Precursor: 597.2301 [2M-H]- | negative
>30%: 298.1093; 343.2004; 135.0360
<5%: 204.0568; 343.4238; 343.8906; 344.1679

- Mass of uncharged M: 299.1182
- Elemental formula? C15H14FN5O
- Major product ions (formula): 135.0360 C7H4FN2-
- What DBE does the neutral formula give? 11
- Give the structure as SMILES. N#Cc1c(F)cccc1N1CCN(C(=O)c2cc[nH]n2)CC1
- Instrument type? Bruker timsTOF Pro 2
- Collision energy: 20/40/60 eV combined
- Collision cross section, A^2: 239.5
